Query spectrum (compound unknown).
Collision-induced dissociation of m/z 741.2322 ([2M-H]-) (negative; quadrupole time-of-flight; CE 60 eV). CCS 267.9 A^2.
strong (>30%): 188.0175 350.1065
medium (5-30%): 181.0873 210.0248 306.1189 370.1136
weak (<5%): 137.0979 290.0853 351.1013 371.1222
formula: C17H22FNO5S
smiles: C(C(=O)Nc1cc(S(C)(=O)=O)ccc1F)C1(CC(=O)O)CCCCC1
name: 2-(1-{[(2-fluoro-5-methanesulfonylphenyl)carbamoyl]methyl}cyclohexyl)acetic acid
